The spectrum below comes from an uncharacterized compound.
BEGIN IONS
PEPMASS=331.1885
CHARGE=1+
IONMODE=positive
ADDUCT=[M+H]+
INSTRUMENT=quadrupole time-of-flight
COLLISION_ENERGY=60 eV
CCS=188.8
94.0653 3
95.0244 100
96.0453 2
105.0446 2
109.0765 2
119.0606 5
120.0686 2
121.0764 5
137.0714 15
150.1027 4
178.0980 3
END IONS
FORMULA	C16H22N6O2
GROUPS	amide; lactam; pyrazole
SMILES	CCCn1cc(C(=O)NC2CC(=O)N(C)C2c2ccnn2C)cn1
